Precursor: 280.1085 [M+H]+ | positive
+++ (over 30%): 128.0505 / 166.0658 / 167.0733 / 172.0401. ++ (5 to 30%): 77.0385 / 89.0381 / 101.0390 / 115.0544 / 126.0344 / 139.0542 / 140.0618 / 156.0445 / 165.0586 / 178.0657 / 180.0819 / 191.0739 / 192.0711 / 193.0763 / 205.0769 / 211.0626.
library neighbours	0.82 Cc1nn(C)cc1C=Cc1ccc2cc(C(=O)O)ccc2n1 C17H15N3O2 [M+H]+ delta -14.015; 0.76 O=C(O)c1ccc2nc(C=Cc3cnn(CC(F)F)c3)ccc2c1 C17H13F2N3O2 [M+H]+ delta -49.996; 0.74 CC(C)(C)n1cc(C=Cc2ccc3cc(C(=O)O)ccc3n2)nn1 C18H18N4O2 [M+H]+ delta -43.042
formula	C16H13N3O2
groups	carboxylic acid, benzene ring, pyridine, pyrazole
smiles	Cn1cc(C=Cc2ccc3cc(C(=O)O)ccc3n2)cn1
instrument	Bruker timsTOF Pro 2
collision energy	60 eV
ccs	163.2
